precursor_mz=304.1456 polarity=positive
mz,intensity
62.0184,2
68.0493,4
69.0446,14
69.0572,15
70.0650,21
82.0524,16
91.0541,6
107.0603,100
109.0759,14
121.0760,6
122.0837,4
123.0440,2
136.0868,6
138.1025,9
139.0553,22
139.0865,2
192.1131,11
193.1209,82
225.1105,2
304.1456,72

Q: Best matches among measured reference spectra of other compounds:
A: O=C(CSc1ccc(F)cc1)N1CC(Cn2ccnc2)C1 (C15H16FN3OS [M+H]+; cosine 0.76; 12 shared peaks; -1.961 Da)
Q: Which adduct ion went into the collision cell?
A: [M+H]+
Q: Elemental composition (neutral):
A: C16H18FN3O2
Q: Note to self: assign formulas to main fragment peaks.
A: 193.1209 C10H15N3O+, 139.0553 C8H8FO+, 107.0603 C6H7N2+, 82.0524 C4H6N2+, 70.0650 C4H8N+
Q: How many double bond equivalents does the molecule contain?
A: 9
Q: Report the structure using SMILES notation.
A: CC(Oc1ccccc1F)C(=O)N1CC(Cn2ccnc2)C1
Q: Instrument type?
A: Orbitrap ID-X
Q: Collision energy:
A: NCE 30%
